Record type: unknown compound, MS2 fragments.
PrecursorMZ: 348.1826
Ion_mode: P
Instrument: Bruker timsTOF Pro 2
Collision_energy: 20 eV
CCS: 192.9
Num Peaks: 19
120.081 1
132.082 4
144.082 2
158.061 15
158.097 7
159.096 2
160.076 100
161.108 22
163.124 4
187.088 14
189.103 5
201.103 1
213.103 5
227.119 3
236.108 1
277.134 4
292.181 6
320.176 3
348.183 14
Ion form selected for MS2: [M+H]+
Based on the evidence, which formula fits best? C20H21N5O
Top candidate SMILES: Cc1ccc(-n2cc(C(=O)N3CCN(c4ccccc4)CC3)nn2)cc1
